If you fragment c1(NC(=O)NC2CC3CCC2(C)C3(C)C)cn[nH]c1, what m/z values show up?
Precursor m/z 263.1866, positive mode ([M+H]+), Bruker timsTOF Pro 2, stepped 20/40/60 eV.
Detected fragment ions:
strong (>30%): 81.071 [C6H9+] 110.035 [C4H4N3O+] 127.062 [C4H7N4O+] 263.188 [C14H23N4O+]
medium (5-30%): 79.055 [C6H7+] 95.086 [C7H11+] 137.133 [C10H17+]
weak (<5%): 84.056 [C3H6N3+]
Ion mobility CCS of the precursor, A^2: 165.9
